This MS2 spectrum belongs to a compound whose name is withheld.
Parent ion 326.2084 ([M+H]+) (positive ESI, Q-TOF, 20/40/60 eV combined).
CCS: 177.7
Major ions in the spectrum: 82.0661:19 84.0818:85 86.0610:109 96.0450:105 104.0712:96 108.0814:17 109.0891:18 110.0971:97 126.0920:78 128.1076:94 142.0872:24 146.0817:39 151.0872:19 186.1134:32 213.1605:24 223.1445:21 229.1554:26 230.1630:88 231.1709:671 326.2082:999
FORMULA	C16H27N3O4
NAME	2-({6,6-dimethyl-4-[(5-methyl-1,2-oxazol-4-yl)methyl]morpholin-2-yl}methoxy)-N,N-dimethylacetamide
SMILES	Cc1oncc1CN1CC(COCC(=O)N(C)C)OC(C)(C)C1
